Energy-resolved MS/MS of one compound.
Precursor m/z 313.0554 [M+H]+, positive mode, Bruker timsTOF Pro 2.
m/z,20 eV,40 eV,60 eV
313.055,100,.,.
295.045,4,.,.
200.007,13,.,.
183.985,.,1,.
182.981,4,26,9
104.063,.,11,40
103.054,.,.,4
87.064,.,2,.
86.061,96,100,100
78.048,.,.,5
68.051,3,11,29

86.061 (C4H8NO+) becomes the base peak at high energy, while 313.055 (C13H18BrN2O2+) holds that role at low energy.
Fragment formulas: 200.007 C8H11BrN+; 182.981 C8H8Br+; 104.063 C8H8+; 86.061 C4H8NO+; 68.051 C4H6N+
Deduce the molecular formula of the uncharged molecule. C13H17BrN2O2
Elucidated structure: C1(O)CNC(C(=O)NCCc2ccc(Br)cc2)C1
